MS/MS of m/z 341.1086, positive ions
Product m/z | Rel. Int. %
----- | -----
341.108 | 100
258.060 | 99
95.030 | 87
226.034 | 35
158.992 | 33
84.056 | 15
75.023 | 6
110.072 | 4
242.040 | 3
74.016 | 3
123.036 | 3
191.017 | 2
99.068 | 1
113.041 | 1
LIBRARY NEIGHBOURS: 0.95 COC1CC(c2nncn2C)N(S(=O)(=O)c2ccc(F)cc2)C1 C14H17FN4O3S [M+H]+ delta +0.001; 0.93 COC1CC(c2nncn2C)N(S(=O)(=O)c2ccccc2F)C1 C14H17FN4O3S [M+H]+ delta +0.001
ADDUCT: [M+H]+
CANDIDATE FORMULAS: C9H20F4N4OS2 (-0.4 ppm), C14H17FN4O3S (+2.3 ppm), C11H22Cl2N6S (+2.8 ppm), C10H19ClFN6O2P (+9.9 ppm); 90 CHNOPSFCl formulas within 10 ppm
FORMULA: C14H17FN4O3S
SMILES: COC1CC(c2nncn2C)N(S(=O)(=O)c2cccc(F)c2)C1
INSTRUMENT: Bruker timsTOF Pro 2
COLLISION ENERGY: 20/40/60 eV combined
CCS: 170.1
